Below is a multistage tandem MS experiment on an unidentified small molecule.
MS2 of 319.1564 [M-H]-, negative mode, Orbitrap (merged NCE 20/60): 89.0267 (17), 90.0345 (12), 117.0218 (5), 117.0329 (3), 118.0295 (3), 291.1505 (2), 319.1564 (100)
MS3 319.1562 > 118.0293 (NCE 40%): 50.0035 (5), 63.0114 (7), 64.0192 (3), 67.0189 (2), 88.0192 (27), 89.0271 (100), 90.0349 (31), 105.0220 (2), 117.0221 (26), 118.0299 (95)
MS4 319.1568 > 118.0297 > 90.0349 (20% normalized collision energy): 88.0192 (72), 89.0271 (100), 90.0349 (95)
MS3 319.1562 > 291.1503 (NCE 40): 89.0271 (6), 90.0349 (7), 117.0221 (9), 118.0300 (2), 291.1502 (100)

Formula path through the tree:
C19H19N4O- -(N2)-> C19H19N2O-
Q: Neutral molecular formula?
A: C19H20N4O
Q: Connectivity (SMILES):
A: Cc1ccccc1C1CCN(C(=O)c2ccc3n[nH]nc3c2)CC1
